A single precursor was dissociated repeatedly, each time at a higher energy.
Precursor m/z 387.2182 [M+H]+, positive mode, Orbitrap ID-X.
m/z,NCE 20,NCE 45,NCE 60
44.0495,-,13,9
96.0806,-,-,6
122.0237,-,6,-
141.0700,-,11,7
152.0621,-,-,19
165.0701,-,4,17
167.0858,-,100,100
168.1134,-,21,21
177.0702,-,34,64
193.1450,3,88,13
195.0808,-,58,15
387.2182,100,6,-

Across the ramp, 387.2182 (C24H27N4O+) is the base peak at the low end and 167.0858 (C13H11+) at the high end.
Write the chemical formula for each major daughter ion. 195.0808 C14H11O+; 193.1450 C10H17N4+; 177.0702 C14H9+; 167.0858 C13H11+; 165.0701 C13H9+; 152.0621 C12H8+; 141.0700 C11H9+; 44.0495 C2H6N+. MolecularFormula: C24H26N4O. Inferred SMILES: C1C(C(=O)N2CCn3c(nnc3C3CCCC3)C2)C1c1ccc2ccccc2c1.
